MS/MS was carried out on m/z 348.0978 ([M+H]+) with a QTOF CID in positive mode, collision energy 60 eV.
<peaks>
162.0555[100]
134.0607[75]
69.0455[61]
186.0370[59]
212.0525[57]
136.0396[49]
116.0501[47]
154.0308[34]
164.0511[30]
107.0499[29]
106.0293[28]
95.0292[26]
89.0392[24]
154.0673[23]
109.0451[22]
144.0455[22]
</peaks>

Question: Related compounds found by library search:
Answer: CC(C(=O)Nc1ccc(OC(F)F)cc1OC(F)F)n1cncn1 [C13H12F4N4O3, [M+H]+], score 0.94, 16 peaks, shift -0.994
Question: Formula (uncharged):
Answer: C14H13F4N3O3
Question: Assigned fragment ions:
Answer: 106.0293 C6H4NO+, 69.0455 C3H5N2+
Question: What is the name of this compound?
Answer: N-[2,4-bis(difluoromethoxy)phenyl]-2-(1H-imidazol-1-yl)propanamide
Question: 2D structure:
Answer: CC(C(=O)Nc1ccc(OC(F)F)cc1OC(F)F)n1ccnc1
